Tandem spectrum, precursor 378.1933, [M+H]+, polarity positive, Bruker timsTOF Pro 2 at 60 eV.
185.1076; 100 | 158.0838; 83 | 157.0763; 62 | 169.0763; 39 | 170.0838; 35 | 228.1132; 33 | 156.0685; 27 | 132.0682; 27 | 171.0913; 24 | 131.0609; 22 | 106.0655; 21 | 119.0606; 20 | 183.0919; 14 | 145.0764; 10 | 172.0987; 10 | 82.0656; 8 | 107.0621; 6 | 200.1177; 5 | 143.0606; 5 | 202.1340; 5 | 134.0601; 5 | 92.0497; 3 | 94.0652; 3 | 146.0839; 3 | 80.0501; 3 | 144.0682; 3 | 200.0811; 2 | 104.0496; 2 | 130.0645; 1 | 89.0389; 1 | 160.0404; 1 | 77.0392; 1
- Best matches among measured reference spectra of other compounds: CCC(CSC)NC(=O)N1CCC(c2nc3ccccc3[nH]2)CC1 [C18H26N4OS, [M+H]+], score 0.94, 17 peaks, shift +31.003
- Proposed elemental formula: C21H23N5O2
- What's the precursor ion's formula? C21H24N5O2+
- 2D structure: c1(C2CCN(C(=O)NCc3ccc(C(N)=O)cc3)CC2)nc2ccccc2[nH]1
- Compound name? 4-(1H-1,3-benzodiazol-2-yl)-N-[(4-carbamoylphenyl)methyl]piperidine-1-carboxamide
